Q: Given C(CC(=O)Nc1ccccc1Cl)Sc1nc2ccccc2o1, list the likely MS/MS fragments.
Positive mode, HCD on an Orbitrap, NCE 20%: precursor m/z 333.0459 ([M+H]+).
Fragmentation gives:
mz,intensity,formula
55.018,5,C3H3O+
152.016,36,C7H6NOS+
182.037,100,C9H9ClNO+
206.027,21,C10H8NO2S+
333.046,3,C16H14ClN2O2S+
